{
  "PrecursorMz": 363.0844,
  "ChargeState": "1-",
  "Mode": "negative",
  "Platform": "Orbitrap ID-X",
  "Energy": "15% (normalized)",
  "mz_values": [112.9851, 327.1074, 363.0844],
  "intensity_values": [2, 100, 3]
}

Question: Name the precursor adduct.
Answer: [M+Cl]-
Question: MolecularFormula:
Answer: C14H15F3N4O2
Question: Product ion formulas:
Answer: 327.1074 C14H14F3N4O2-
Question: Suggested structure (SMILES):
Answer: CC(C)(C(=O)NCc1n[nH]c(=O)[nH]1)c1cccc(C(F)(F)F)c1
